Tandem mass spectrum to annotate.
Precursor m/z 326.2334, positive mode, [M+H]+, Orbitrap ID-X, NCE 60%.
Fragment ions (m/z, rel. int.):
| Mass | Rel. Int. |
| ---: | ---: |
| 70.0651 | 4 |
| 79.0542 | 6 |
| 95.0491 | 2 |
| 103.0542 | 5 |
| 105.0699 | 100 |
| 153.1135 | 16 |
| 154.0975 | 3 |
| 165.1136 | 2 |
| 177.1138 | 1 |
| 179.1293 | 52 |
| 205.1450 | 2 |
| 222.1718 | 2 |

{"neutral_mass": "325.2266", "precursor_ion": "C19H28N5+", "formula": "C19H27N5", "smiles": "c1(C(C)N2CCN(c3nc(C)cc(N(C)C)n3)CC2)ccccc1"}
